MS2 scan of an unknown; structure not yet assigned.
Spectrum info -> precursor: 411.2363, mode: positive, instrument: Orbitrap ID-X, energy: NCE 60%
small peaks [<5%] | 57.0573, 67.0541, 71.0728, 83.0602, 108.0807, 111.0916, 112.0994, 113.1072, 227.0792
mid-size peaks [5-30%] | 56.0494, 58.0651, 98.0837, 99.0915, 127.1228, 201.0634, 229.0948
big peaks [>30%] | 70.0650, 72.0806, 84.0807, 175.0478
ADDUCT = [M+H]+
NEUTRAL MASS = 410.2293
PRECURSOR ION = C21H30F3N4O+
FRAGMENTS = 175.0478 C7H6F3N2+; 84.0807 C5H10N+; 70.0650 C4H8N+
DIAGNOSTIC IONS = 84.0807 = tetrahydropyridinium (piperidine type)
FORMULA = C21H29F3N4O
RDBE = 8
GROUPS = tertiary amine; aniline nitrogen; pyridine; piperidine; piperazine; trifluoromethyl; alkyne
SMILES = CCN1CCN(CC#CCOC2CCN(c3cc(C(F)(F)F)ccn3)CC2)CC1
